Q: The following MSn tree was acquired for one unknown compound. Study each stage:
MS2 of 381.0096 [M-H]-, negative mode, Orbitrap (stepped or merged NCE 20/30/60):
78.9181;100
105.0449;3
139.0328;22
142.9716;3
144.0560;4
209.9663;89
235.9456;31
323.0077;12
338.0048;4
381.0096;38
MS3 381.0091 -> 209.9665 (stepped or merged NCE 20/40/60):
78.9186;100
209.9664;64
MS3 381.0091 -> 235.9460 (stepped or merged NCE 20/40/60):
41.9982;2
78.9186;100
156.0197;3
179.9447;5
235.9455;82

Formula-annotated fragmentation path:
C16H10BrN6O- -(C9H5N3O)-> C7H5BrN3-
C16H10BrN6O- -(C8H7N3)-> C8H3BrN3O-
formula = C16H11BrN6O
smiles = O=C(Nc1n[nH]c2cc(Br)ccc12)c1cc(-c2cccnc2)n[nH]1
